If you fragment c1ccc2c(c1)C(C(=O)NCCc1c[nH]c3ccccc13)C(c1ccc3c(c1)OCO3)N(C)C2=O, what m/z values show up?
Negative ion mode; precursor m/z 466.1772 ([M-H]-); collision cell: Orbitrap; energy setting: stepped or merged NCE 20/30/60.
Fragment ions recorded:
data <- data.frame(mz = c(41.998, 65.002, 91.018, 93.034, 109.028, 121.028, 158.060, 160.039, 185.070, 193.064, 195.080, 202.049, 223.075, 250.062, 280.096, 303.112, 466.175),
  intensity = c(27, 4, 43, 2, 18, 3, 100, 3, 63, 11, 11, 4, 5, 3, 51, 4, 10),
  assignment = c("CNO-", "C4HO-", "C6H3O-", "C6H5O-", "C6H5O2-", "C7H5O2-", "C10H8NO-", "C9H6NO2-", "C11H9N2O-", NA, NA, "C11H8NO3-", NA, NA, "C17H14NO3-", "C19H15N2O2-", "C28H24N3O4-"))
